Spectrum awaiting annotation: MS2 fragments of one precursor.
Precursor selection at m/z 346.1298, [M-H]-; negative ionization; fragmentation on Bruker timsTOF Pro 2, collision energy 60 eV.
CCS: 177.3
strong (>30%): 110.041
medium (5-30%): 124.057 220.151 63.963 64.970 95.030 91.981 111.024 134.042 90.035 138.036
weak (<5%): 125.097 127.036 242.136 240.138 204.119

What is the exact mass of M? 347.1367. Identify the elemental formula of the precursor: C16H22F2NO3S-. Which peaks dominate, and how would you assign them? 95.030 C6H4F-; 64.970 HO2S-; 63.963 O2S-. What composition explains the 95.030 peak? C6H4F-. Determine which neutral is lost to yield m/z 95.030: C10H18FNO3S. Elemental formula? C16H23F2NO3S. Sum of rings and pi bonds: 5. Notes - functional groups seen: alcohol; sulfonamide; benzene ring; aryl fluoride. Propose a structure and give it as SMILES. O=S(=O)(Cc1c(F)cccc1F)NCC1(CCO)CCCCC1.
